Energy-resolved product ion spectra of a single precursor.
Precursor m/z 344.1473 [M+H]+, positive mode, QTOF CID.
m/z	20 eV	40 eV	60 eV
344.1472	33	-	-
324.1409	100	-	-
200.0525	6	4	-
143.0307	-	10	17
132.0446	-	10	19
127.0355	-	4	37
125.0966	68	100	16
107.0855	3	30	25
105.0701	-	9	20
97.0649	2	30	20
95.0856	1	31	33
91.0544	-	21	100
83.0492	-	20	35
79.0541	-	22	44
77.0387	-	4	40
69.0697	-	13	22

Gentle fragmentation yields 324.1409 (C17H20F2NO3+) as the main ion, while stronger fragmentation makes 91.0544 (C7H7+) the main ion.
fragments: 324.1409 C17H20F2NO3+; 143.0307 C7H5F2O+; 132.0446 C8H6NO+; 127.0355 C7H5F2+; 125.0966 C8H13O+; 107.0855 C8H11+; 105.0701 C8H9+; 97.0649 C6H9O+
formula: C17H20F3NO3
smiles: CC1(C)C(NC(=O)COc2ccccc2C(F)(F)F)C2CCOC21
name: N-{7,7-dimethyl-2-oxabicyclo[3.2.0]heptan-6-yl}-2-[2-(trifluoromethyl)phenoxy]acetamide
